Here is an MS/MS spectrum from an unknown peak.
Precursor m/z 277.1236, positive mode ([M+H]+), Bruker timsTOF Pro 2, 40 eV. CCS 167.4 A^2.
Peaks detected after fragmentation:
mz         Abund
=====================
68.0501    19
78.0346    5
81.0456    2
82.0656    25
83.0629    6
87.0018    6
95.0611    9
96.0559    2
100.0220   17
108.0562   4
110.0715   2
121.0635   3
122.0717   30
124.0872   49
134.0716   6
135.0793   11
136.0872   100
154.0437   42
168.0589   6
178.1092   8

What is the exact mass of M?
276.1157
m/z 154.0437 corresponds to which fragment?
C6H8N3S+
Give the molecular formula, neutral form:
C12H16N6S
Please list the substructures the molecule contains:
aniline nitrogen
Structure, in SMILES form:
Cn1c(CNc2nc(C3CC3)ns2)nnc1C1CC1
